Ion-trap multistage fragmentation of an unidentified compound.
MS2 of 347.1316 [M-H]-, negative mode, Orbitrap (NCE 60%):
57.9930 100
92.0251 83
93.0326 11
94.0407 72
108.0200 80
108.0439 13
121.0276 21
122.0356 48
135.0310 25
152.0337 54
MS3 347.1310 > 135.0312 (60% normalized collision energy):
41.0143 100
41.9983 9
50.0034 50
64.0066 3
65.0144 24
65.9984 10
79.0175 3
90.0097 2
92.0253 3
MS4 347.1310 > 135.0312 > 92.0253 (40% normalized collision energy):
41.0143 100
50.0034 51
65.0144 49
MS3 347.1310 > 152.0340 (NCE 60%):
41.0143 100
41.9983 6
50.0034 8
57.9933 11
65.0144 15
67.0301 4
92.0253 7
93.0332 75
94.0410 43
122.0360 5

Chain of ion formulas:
C17H17F2N4O2- -(C12H14F2O)-> C5H3N4O- -(CHNO)-> C4H2N3-
C17H17F2N4O2- -(C12H13F2)-> C5H4N4O2-
formula	C17H18F2N4O2
smiles	O=C(NO)c1cnc(NC2(c3ccccc3)CCC(F)(F)CC2)nc1
